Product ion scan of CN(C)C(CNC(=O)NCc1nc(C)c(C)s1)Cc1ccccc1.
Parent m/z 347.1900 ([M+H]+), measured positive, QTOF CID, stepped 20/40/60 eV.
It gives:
+ (up to 5%): 302.133 [C16H20N3OS+]
++ (5 to 30%): 126.038 [C6H8NS+] / 347.191 [C18H27N4OS+] / 162.128 [C11H16N+] / 179.155 [C11H19N2+] / 117.071 [C9H9+]
+++ (over 30%): 205.134 [C12H17N2O+] / 91.055 [C7H7+]
